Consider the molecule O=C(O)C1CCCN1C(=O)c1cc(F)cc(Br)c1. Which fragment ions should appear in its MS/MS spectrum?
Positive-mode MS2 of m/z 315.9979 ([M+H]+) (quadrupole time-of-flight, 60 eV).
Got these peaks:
- intense (over 30%): 172.9402 [C6H3BrF+]
- moderate (5 to 30%): 94.0220 [C6H3F+]; 200.9347 [C7H3BrFO+]
- faint (up to 5%): 152.9333 [C6H2Br+]
Ion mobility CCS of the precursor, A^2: 159.6
